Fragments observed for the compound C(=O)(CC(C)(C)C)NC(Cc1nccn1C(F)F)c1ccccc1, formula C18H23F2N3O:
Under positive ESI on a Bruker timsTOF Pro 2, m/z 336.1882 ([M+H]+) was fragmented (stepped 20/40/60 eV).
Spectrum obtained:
# m/z,abundance,annotation
106.0657,41,
119.0862,35,
133.0577,46,C5H7F2N2+
169.0764,9,C11H9N2+
171.0925,40,
221.0894,100,C12H11F2N2+
238.1160,11,C12H14F2N3+
336.1892,64,C18H24F2N3O+
CCS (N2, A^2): 182.5
